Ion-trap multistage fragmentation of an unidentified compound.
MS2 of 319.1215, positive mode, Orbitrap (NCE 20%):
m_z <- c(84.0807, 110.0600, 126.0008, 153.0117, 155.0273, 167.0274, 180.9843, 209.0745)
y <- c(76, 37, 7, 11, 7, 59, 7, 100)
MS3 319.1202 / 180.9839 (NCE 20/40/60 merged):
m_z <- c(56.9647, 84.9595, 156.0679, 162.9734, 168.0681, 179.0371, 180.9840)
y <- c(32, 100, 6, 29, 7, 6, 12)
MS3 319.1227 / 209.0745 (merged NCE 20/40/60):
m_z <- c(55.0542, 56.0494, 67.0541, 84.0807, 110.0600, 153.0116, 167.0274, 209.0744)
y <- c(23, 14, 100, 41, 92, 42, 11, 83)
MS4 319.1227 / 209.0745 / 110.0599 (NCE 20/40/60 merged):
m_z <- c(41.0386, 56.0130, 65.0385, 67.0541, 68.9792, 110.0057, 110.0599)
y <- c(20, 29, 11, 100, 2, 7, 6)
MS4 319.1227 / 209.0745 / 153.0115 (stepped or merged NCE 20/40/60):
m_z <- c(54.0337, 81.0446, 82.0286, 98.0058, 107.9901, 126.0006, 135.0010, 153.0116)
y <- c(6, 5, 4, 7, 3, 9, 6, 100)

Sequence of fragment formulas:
C15H19N4O2S+, minus C5H6N2O gives C10H13N2OS+, minus C4H5NS gives C6H8NO+
C15H19N4O2S+, minus C5H6N2O gives C10H13N2OS+, minus C4H8 gives C6H5N2OS+
Q: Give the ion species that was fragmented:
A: [M+H]+
Q: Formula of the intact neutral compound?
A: C15H18N4O2S
Q: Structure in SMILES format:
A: c1ccc(NC(=O)N2CCC(Oc3ccc(C)nn3)CC2)s1
